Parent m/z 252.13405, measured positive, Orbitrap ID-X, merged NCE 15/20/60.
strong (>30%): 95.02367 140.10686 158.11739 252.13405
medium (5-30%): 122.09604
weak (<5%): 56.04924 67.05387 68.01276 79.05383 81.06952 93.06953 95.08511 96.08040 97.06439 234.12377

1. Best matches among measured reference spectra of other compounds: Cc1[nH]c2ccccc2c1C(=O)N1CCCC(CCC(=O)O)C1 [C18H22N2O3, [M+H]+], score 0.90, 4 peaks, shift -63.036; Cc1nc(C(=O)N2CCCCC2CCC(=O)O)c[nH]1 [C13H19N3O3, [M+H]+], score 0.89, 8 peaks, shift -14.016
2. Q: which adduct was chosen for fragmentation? [M+H]+
3. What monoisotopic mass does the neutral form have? 251.1270
4. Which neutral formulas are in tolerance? C10H19F2N3S (0.0 ppm), C12H17N3O3 (-0.9 ppm), C7H18ClN7O (+2.5 ppm)
5. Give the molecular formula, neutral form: C12H17N3O3
6. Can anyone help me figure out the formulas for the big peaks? 158.11739 C8H16NO2+, 140.10686 C8H14NO+, 122.09604 C8H12N+, 95.08511 C7H11+, 95.02367 C4H3N2O+
7. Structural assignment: O=C(O)CCC1CCN(C(=O)c2cn[nH]c2)CC1
